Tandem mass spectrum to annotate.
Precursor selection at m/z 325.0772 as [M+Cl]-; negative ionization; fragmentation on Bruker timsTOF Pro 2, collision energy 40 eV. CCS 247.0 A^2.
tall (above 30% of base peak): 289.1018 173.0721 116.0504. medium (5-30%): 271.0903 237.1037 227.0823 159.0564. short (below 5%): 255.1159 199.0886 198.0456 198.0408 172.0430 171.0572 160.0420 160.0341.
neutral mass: 290.1089
precursor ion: C15H18ClN2O2S-
fragments: 289.1018 C15H17N2O2S-, 173.0721 C10H9N2O-, 116.0504 C8H6N-
neutral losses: ClH (hydrogen chloride) to 289.1018
formula: C15H18N2O2S
rdbe: 8
smiles: N(CC1(O)CCSCC1)C(=O)c1cc2ccccc2[nH]1
